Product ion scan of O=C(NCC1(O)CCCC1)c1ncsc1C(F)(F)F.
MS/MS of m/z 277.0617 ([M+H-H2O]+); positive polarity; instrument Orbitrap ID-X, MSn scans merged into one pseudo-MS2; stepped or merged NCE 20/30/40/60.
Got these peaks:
masses = np.array([44.979,53.039,62.970,68.995,74.970,79.054,81.070,81.974,108.985,124.967,136.980,151.978,176.993,179.973,196.999,197.983,208.999,277.062])
heights = np.array([68,70,44,95,61,329,999,50,34,353,114,611,297,160,713,844,46,137])
ann = ["","C4H5+","","CF3+","","C6H7+","C6H9+","C3NS+","C4HN2S+","","C5HN2OS+","C4HF3NS+","C5H3F2N2OS+","C5HF3NOS+","C5H4F3N2OS+","","C6H4F3N2OS+","C11H12F3N2OS+"]
